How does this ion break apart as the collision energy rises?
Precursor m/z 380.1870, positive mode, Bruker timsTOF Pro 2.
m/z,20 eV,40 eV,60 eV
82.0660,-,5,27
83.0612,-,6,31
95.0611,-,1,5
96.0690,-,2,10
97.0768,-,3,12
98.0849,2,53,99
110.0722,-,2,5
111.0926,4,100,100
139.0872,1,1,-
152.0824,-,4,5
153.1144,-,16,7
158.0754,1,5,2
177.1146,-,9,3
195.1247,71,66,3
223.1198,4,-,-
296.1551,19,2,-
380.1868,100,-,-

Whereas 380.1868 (C16H26N7O2S+) is the most intense fragment under gentle conditions, 111.0926 (C6H11N2+) prevails under harsh ones.
ADDUCT: [M+H]+
FORMULA: C16H25N7O2S
SMILES: c1(CN2CCN(CC(=O)Nc3nnc(CC(C)C)s3)CC2)noc(C)n1
